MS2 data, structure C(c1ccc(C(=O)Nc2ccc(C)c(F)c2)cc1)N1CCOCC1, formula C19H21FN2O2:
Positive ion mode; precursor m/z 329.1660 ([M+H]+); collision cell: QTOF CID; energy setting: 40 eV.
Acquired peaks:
strong (>30%): 118.0418 119.0491
medium (5-30%): 89.0386 90.0467 199.0821 214.1031
weak (<5%): 242.0980
Collision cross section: 191.2
